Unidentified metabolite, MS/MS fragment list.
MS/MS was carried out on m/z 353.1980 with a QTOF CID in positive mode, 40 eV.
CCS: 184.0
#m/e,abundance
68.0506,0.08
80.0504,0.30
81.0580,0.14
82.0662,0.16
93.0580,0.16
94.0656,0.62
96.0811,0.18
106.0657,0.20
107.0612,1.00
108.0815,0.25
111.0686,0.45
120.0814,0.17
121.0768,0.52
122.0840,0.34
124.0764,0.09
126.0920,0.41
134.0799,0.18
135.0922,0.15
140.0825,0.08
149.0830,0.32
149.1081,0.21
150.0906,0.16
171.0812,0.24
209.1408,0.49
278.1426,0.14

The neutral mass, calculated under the [M+H]+ assumption, is 353.1980 - 1.0073 = 352.1907 Da.
With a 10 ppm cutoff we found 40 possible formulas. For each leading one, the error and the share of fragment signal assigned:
C17H25FN4O3 -1.0 ppm, 100%
C20H24N4O2 +2.3 ppm, 100%
C13H21FN10O +6.6 ppm, 100%
C17H28N4O2S -7.3 ppm, 98%
Tie-break: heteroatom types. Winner C20H24N4O2 (+2.3 ppm, RDBE 11); runner-up C17H25FN4O3 needs more element kinds.
Annotated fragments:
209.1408 C10H17N4O+, loss of C10H8O
149.0830 C7H9N4+, loss of C13H16O2
126.0920 C7H12NO+, loss of C13H13N3O
122.0840 C7H10N2+, loss of C13H15N2O2
121.0768 C7H9N2+, loss of C13H16N2O2
108.0815 C7H10N+, loss of C13H15N3O2
107.0612 C6H7N2+, loss of C14H18N2O2
94.0656 C6H8N+, loss of C14H17N3O2
80.0504 C5H6N+, loss of C15H19N3O2
Rough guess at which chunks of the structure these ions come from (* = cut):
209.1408 *CCN1CC(OC)C(c2cn(C)nn2)C1
149.0830 *C1CN(*)CC1c1cn(C)nn1
126.0920 *CCN1CC(*)C(OC)C1
ID: COC1CN(CCOc2cccc3ccccc23)CC1c1cn(C)nn1  FORMULA: C20H24N4O2
